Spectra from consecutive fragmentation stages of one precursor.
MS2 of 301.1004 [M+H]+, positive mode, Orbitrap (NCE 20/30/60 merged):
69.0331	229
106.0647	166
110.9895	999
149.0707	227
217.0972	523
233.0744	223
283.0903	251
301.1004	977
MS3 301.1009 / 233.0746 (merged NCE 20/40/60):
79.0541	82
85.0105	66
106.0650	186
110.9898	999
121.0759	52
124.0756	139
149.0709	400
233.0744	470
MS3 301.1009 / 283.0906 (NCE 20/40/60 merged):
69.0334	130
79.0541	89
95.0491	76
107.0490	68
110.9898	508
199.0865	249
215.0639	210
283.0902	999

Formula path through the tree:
C16H17N2O2S+, minus C4H4O gives C12H13N2OS+
C16H17N2O2S+, minus H2O gives C16H15N2OS+
Formula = C16H16N2O2S
Smiles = Cc1c(NC(=O)c2cccs2)cccc1NC(=O)C1CC1
